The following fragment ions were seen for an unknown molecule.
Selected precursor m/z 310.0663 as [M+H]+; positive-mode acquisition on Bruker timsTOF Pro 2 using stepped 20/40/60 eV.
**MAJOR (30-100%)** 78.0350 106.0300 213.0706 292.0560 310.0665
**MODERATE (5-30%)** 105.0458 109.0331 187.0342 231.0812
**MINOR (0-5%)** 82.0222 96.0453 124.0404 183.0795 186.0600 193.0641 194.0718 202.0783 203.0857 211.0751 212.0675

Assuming [M+H]+, what neutral mass results? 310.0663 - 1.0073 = 309.0590 Da.
Accurate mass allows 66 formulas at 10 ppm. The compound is C13H12FN3O3S (+2.2 ppm, 9 rings plus double bonds).
Going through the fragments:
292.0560 C13H11FN3O2S+, loss of water (H2O)
231.0812 C12H10FN3O+, loss of CH3O2S
202.0783 C11H9FN3+, loss of C2H4O3S
194.0718 C12H8N3+, loss of CH5FO3S
187.0342 C7H8FN2OS+, loss of C6H5NO2
Interpreted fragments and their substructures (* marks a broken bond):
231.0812 *Nc1cc(NC(=O)c2ccccn2)ccc1F
Record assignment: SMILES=CS(=O)(=O)Nc1cc(NC(=O)c2ccccn2)ccc1F; formula=C13H12FN3O3S
